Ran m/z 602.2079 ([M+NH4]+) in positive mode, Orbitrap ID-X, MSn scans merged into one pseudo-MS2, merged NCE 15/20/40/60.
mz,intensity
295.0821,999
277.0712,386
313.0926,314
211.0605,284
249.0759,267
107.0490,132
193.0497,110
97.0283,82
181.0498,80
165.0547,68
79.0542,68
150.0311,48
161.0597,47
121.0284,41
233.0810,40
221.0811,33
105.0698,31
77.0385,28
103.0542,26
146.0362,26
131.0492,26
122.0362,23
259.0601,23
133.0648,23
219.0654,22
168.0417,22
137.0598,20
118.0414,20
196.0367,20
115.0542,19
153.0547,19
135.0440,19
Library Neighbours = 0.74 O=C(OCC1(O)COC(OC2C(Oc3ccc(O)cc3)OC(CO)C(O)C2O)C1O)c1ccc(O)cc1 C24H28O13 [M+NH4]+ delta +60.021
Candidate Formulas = C26H32O15 (-0.1 ppm), C27H37Cl2F3O4S (-0.2 ppm), C21H35F3O13S (-1.7 ppm), C24H35Cl2F5O6 (+1.7 ppm); 399 CHNOPSFCl formulas within 5 ppm
Formula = C26H32O15
Name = Seguinoside F
Smiles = COc1cc(C(=O)OCC2(O)COC(OC3C(Oc4ccc(O)cc4)OC(CO)C(O)C3O)C2O)cc(OC)c1O
